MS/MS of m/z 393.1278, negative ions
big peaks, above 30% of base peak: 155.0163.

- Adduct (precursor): [M-H]-
- Mass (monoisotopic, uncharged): 394.1351
- Possible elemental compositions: C22H22N2O3S (-0.1 ppm), C14H24ClFN6O2S (-0.8 ppm), C15H22N8OS2 (-1.8 ppm), C19H23FN2O4S (-3.0 ppm), C13H22F4N2O7 (-3.1 ppm); 76 CHNOPSFCl formulas within 5 ppm
- Empirical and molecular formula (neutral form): C22H22N2O3S
- What's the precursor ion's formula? C22H21N2O3S-
- Top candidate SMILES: Cc1ccc(COc2cccc(C=NNS(=O)(=O)c3ccc(C)cc3)c2)cc1
- Instrument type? Orbitrap ID-X
- CE: 15% (normalized)
